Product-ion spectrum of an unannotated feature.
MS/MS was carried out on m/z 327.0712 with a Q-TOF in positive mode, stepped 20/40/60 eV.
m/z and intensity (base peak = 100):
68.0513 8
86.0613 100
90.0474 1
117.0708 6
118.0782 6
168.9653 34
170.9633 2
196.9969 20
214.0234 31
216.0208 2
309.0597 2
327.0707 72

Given [M+H]+, one obtains M = 327.0712 - 1.0073 = 326.0639 Da.
The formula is C14H19BrN2O2 (+2.9 ppm, RDBE 6).
Product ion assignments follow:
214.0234 C9H13BrN+, loss of C5H7NO2
196.9969 C9H10Br+, loss of C5H10N2O2
168.9653 C7H6Br+, loss of C7H14N2O2
86.0613 C4H8NO+, loss of C10H12BrNO
68.0513 C4H6N+, loss of C10H14BrNO2
Annotated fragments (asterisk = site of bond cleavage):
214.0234 *NC(C)Cc1ccc(Br)cc1
196.9969 *C(C)Cc1ccc(Br)cc1
168.9653 *Cc1ccc(Br)cc1
86.0613 *C1CC(O)CN1
In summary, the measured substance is OC1CNC(C(=O)NC(C)Cc2ccc(Br)cc2)C1, of composition C14H19BrN2O2.
